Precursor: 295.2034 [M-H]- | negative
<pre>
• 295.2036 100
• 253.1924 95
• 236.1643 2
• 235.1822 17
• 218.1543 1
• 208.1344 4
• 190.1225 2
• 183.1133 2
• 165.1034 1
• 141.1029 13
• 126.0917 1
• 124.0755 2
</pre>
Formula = C16H28N2O3
Fragments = 253.1924 C14H25N2O2-, 235.1822 C14H23N2O-, 208.1344 C12H18NO2-, 141.1029 C7H13N2O-
Groups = amide, alcohol
Smiles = C(=O)(NC1CCC(CO)CC1)C(CC1CCC1)NC(C)=O
Instrument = Bruker timsTOF Pro 2
Collision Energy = stepped 20/40/60 eV
Ccs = 180.8
